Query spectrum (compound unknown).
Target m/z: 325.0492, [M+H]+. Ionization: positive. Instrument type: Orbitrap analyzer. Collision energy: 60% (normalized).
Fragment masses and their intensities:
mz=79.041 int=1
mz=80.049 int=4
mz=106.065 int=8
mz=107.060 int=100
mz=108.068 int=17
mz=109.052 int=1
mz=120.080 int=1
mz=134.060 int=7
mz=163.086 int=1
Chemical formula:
C15H14Cl2N2O2
Name:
2-(2,4-dichlorophenoxy)-N-(pyridin-4-ylmethyl)propanamide
What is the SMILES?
CC(Oc1ccc(Cl)cc1Cl)C(=O)NCc1ccncc1
